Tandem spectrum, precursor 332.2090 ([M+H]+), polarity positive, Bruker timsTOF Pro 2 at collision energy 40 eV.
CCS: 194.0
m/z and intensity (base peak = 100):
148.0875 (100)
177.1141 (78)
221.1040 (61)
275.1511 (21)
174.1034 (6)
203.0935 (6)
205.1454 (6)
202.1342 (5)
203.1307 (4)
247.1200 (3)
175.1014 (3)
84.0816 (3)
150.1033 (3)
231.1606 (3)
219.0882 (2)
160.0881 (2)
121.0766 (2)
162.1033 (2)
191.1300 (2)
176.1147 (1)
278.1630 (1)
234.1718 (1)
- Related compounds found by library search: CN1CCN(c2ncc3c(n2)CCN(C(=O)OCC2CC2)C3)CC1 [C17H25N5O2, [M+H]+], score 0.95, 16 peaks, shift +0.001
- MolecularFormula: C17H25N5O2
- Assign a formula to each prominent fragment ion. 221.1040 C10H13N4O2+, 177.1141 C9H13N4+, 148.0875 C8H10N3+
- In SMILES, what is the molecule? CN1CCN(c2ncc3c(n2)CCN(C(=O)OC2CCC2)C3)CC1
- What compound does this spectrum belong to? cyclobutyl 2-(4-methylpiperazin-1-yl)-5H,6H,7H,8H-pyrido[4,3-d]pyrimidine-6-carboxylate
